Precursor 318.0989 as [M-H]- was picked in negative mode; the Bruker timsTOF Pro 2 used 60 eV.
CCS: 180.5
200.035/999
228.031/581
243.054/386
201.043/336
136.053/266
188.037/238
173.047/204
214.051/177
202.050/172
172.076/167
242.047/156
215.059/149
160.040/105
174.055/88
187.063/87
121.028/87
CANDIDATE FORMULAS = C16H17NO6 (+1.8 ppm), C13H22Cl2F3N (-6.2 ppm), C14H16F3NO4 (+9.5 ppm); 52 CHNOPSFCl formulas within 10 ppm
FORMULA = C16H17NO6
FRAGMENTS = 243.054 C13H9NO4-, 242.047 C13H8NO4-, 174.055 C10H8NO2-, 160.040 C9H6NO2-, 136.053 C8H8O2-
GROUPS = carboxylic acid, amide, methoxy, benzene ring, furan
NAME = 5-{[(3,5-dimethoxy-4-methylphenyl)formamido]methyl}furan-2-carboxylic acid
SMILES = COc1cc(C(=O)NCc2ccc(C(=O)O)o2)cc(OC)c1C
